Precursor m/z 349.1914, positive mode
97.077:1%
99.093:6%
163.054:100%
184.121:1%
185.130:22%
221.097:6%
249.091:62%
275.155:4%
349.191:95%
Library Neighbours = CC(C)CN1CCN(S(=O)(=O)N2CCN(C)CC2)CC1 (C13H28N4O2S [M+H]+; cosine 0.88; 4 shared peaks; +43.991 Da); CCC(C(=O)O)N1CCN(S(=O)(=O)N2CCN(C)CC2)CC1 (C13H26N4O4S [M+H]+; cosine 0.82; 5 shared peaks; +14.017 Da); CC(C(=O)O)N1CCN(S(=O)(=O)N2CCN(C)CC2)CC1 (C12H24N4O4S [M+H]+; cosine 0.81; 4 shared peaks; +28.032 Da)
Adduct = [M+H]+
Neutral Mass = 348.1831
Candidate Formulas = C15H29F4O2P (0.0 ppm), C22H24N2O2 (+1.0 ppm), C14H28N4O4S (+2.9 ppm), C14H25FN4O5 (+9.3 ppm); 41 CHNOPSFCl formulas within 10 ppm
Formula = C14H28N4O4S
Fragments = 249.091 C9H17N2O4S+; 185.130 C9H17N2O2+; 99.093 C5H11N2+
Groups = ester; tertiary amine; sulfonamide; piperazine
Smiles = CCOC(=O)C(C)N1CCN(S(=O)(=O)N2CCN(C)CC2)CC1
Name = ethyl 2-{4-[(4-methylpiperazin-1-yl)sulfonyl]piperazin-1-yl}propanoate
Instrument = Bruker timsTOF Pro 2
Collision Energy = 20 eV
Ccs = 182.6
